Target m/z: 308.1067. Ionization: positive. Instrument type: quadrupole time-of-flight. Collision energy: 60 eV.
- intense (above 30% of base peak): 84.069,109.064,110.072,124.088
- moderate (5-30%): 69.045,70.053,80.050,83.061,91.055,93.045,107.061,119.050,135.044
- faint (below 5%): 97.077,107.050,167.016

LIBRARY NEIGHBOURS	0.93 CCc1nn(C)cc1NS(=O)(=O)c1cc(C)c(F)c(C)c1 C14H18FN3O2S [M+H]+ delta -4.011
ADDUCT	[M+H]+
FORMULA	C14H17N3O3S
GROUPS	sulfonamide, benzene ring, pyrazole
SMILES	CCc1nn(C)cc1NS(=O)(=O)c1ccc2c(c1)CCO2
